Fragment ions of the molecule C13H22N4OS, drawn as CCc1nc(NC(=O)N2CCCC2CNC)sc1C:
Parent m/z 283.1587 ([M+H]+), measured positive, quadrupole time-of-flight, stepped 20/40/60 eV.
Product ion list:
strong [>30%] | 169.0440
medium [5-30%] | 84.0815	115.1234	143.0643	154.0201
weak [<5%] | 126.0265	252.1174	283.1598
CCS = 166.5
